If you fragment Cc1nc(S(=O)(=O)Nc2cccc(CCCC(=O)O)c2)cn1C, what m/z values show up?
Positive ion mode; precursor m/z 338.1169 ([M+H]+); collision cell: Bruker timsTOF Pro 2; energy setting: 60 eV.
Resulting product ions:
<pre>
77.0381; 56 C6H5+
91.0550; 93 C7H7+
93.0582; 107 C6H7N+
95.0616; 94 C5H7N2+
97.0764; 76 C5H9N2+
103.0550; 143 C8H7+
104.0488; 70 C7H6N+
105.0568; 83
106.0659; 800 C7H8N+
107.0735; 721 C7H9N+
118.0659; 251 C8H8N+
119.0738; 799 C8H9N+
120.0814; 1000 C8H10N+
132.0811; 174 C9H10N+
133.0534; 236
143.0734; 74 C10H9N+
</pre>
Collision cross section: 168.4
